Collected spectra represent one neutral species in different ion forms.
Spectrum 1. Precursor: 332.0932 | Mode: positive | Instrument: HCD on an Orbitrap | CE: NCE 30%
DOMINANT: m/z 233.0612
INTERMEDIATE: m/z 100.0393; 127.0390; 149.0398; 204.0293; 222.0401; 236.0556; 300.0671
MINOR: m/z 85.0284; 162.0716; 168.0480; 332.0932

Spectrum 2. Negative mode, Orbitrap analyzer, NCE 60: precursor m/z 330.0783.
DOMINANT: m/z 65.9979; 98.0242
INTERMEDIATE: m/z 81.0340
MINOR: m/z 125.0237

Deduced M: 331.0859 from 332.0932 as [M+H]+; 331.0856 from 330.0783 as [M-H]-.
{"formula": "C17H14FNO5", "fragments": "from the [M+H]+ precursor, 300.0671 C16H11FNO4+; 236.0556 C11H10NO5+; 233.0612 C13H10FO3+; 204.0293 C10H6NO4+; 127.0390 C6H7O3+", "smiles": "COC(=O)C1=C(N)Oc2cc(C)oc(=O)c2C1c1ccccc1F"}
